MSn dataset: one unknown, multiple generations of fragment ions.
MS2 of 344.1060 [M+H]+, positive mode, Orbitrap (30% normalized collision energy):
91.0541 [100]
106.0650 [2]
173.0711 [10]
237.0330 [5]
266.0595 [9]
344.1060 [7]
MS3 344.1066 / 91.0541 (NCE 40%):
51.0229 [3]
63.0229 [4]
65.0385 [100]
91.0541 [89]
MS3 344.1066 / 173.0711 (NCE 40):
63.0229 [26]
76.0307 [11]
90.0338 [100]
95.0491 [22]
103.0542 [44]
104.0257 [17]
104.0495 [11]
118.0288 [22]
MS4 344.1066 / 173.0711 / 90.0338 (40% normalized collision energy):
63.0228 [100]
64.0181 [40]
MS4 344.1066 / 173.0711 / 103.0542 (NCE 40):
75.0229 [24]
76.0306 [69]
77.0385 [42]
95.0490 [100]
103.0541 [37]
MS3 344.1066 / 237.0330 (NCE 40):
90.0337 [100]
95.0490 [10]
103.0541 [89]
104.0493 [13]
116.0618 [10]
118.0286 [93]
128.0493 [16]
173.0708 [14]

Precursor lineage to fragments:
C17H18N3O3S+, minus C10H11N3O3S gives C7H7+
C17H18N3O3S+, minus C7H9NO2S gives C10H9N2O+
C17H18N3O3S+, minus C7H9N gives C10H9N2O3S+
Formula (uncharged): C17H17N3O3S
Please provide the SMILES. CCc1nnc(-c2cccc(S(=O)(=O)NCc3ccccc3)c2)o1
